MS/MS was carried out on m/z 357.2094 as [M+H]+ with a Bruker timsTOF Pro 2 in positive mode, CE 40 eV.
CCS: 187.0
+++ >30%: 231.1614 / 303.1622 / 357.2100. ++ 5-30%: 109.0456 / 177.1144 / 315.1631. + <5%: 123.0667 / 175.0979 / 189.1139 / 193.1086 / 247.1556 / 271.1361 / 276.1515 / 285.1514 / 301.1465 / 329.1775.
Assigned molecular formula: C20H25FN4O. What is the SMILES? OCC1(Cc2ccc(F)cc2)CCN(c2cc(NCC3CC3)ncn2)C1.
